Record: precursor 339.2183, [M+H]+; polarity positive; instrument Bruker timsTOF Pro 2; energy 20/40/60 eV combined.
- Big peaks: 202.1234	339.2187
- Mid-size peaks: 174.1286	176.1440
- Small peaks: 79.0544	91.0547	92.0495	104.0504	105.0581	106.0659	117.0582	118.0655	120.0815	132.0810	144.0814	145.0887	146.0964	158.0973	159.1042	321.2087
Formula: C20H26N4O
Smiles: C1CC1c1n[nH]c(NC(=O)c2ccc(N3CCCCCC3)cc2)c1C
